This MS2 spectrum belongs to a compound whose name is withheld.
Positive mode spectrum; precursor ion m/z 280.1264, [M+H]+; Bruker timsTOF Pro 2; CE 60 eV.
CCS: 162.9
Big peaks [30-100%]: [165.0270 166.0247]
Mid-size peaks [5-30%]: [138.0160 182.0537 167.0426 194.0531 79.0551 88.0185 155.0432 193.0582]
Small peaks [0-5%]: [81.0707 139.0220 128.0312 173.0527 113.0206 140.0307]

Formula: C14H15F2N3O
Name: 2-[(6,7-difluoroquinazolin-4-yl)amino]cyclohexan-1-ol
Smiles: OC1CCCCC1Nc1ncnc2cc(F)c(F)cc12
